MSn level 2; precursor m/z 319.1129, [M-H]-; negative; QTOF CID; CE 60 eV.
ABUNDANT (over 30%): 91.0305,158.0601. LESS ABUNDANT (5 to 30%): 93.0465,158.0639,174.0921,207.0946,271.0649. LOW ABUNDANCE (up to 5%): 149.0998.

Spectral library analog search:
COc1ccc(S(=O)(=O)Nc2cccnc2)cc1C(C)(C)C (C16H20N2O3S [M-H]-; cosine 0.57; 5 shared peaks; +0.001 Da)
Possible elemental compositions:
C11H23F3N2OS2 (-0.7 ppm), C16H20N2O3S (+2.2 ppm), C14H22F2N2S2 (+2.9 ppm), C9H21FN2O9 (-9.2 ppm), C16H17FN2O4 (+9.2 ppm); 57 CHNOPSFCl formulas within 10 ppm
Molecular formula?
C16H20N2O3S
Write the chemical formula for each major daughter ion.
271.0649 C15H13NO2S-, 93.0465 C5H5N2-, 91.0305 C5H3N2-
Groups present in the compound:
methoxy, sulfonamide, benzene ring, pyridine
Give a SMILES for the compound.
N(c1ccccn1)S(=O)(=O)c1cc(C(C)(C)C)ccc1OC
